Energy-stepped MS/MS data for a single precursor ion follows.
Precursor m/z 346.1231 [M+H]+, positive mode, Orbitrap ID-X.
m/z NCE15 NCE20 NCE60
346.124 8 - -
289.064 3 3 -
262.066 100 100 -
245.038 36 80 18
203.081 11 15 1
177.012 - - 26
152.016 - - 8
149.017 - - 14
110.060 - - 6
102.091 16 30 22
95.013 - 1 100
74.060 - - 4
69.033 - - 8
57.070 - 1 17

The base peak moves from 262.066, C12H12N3O2S+, at the lowest energy to 95.013, C5H3O2+, at the highest.
fragments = 262.066 C12H12N3O2S+, 245.038 C12H9N2O2S+, 203.081 C11H11N2O2+, 177.012 C8H5N2OS+, 149.017 C7H5N2S+, 102.091 C5H12NO+, 95.013 C5H3O2+, 57.070 C4H9+
formula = C17H19N3O3S
smiles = CCCCC(=O)NC(=S)Nc1cccc(NC(=O)c2ccco2)c1
